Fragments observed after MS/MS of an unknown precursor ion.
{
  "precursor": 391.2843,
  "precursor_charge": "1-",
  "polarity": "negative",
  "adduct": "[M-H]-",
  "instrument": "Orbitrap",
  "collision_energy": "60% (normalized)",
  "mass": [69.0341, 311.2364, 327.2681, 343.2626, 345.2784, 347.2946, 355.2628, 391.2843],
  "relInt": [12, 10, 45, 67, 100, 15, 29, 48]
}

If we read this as [M-H]-, the neutral should be 391.2843 + 1.0073 = 392.2916 Da.
How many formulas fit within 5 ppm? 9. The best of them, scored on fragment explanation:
C18H41N4O3P -0.1 ppm, 78%
C19H41ClN4O2 -0.6 ppm, 68%
C24H40O4 -2.8 ppm, 86%
C17H40N6O2S -4.5 ppm, 80%
The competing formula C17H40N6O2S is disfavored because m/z 327.2681, explained by C24H40O4 as C23H35O-, is not a subformula ion of it.
Fragment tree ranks C24H40O4 first (-2.8 ppm, RDBE 5).
Given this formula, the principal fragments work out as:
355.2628 C24H35O2-, loss of two waters (H4O2)
347.2946 C23H39O2-, loss of carbon dioxide (CO2)
345.2784 C23H37O2-, loss of formic acid (or H2O + CO) (CH2O2)
343.2626 C23H35O2-, loss of CH4O2
327.2681 C23H35O-, loss of CH4O3
311.2364 C22H31O-, loss of C2H8O3
69.0341 C4H5O-, loss of C20H34O3
Rough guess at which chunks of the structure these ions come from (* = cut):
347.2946 *CCC(C)C1CCC2C3CCC4CC(O)CCC4(C)C3CC(O)C12C
345.2784 *CCC(C)C1CCC2C3CCC4CC(O)CCC4(C)C3CC(O)C12C
69.0341 *CCC(O)C*
The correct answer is Deoxycholic acid, C24H40O4, SMILES CC(CCC(=O)O)C1CCC2C3CCC4CC(O)CCC4(C)C3CC(O)C12C.
NP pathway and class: Terpenoids / Steroids / Cholane steroids
Dominant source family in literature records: Hominidae
